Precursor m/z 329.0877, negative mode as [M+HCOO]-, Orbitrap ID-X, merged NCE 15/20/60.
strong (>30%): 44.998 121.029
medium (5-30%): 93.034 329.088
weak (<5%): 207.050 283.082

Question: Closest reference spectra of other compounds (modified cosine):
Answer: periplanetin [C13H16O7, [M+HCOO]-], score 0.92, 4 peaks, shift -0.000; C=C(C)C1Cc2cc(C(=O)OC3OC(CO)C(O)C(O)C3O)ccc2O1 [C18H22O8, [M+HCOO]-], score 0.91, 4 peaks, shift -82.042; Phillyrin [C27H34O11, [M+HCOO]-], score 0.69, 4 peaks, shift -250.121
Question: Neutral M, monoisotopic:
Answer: 284.0896
Question: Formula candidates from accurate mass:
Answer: C13H16O7 (-0.4 ppm), C14H15ClF2N2 (+1.1 ppm), C8H17ClN4O5 (+2.6 ppm), C12H11F3N4O (+3.5 ppm), C10H17FO8 (-4.4 ppm); 17 CHNOPSFCl formulas within 5 ppm
Question: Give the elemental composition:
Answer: C13H16O7
Question: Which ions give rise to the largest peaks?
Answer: 283.082 C13H15O7-, 121.029 C7H5O2-, 93.034 C6H5O-, 44.998 CHO2-
Question: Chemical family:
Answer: Organic oxygen compounds > Organooxygen compounds
Question: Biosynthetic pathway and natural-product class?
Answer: Shikimates and Phenylpropanoids; Phenolic acids (C6-C1); Simple phenolic acids
Question: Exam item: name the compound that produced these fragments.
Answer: Helicin
Question: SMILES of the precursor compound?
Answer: O=Cc1ccccc1OC1OC(CO)C(O)C(O)C1O
